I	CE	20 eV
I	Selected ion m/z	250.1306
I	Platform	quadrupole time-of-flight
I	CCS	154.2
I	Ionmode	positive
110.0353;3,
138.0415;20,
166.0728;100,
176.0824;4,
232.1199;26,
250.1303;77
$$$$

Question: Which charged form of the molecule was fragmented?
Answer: [M+H]+
Question: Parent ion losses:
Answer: H2O (water) to 232.1199
Question: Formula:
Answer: C11H15N5O2
Question: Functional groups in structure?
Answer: alcohol, pyrimidine
Question: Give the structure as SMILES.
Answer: n1nc2c(=O)n(CC3(O)CCC3)cnc2n1CC
